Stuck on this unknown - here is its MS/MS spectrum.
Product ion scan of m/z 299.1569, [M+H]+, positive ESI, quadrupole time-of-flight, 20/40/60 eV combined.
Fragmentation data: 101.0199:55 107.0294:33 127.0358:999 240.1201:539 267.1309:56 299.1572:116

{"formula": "C15H20F2N2O2", "smiles": "CNC(=O)C1(COC)CCCN1Cc1ccc(F)c(F)c1"}
